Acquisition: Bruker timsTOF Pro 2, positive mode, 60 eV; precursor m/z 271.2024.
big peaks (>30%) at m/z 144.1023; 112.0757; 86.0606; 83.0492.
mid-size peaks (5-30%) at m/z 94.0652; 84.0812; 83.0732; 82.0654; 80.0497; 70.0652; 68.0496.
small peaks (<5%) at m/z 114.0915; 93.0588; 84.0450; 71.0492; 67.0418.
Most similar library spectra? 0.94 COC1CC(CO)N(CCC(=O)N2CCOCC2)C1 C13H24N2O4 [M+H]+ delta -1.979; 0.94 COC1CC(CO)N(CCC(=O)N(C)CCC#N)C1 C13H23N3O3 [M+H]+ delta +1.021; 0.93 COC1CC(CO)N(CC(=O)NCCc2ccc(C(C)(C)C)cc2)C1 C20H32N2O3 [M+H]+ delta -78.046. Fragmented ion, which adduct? [M+H]+. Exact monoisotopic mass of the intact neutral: 270.1943. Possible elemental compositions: C14H26N2O3 (+2.9 ppm), C12H23FN6 (-6.3 ppm), C14H26F4 (-7.2 ppm), C7H23FN8O2 (+8.6 ppm). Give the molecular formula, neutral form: C14H26N2O3. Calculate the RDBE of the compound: 3. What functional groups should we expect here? amide; alcohol; methoxy; tertiary amine; piperidine; pyrrolidine. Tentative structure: COC1CC(CO)N(CC(=O)N2CCCCC2C)C1. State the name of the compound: 2-[(2S,4R)-2-(hydroxymethyl)-4-methoxypyrrolidin-1-yl]-1-(2-methylpiperidin-1-yl)ethan-1-one.
